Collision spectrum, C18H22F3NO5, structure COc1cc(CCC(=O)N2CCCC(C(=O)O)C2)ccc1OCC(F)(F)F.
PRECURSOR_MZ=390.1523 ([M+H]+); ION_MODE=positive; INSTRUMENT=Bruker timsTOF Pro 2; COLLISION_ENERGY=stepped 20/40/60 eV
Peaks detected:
**minor (up to 5%)** 233.078 [C11H12F3O2+] 137.060 [C8H9O2+]
**intermediate (5 to 30%)** 372.142 [C18H21F3NO4+] 107.050 [C7H7O+] 344.148 [C17H21F3NO3+] 135.044 [C8H7O2+]
**dominant (over 30%)** 390.153 [C18H23F3NO5+] 219.063 [C10H10F3O2+] 130.087 [C6H12NO2+] 84.081 [C5H10N+] 112.076 [C6H10NO+]
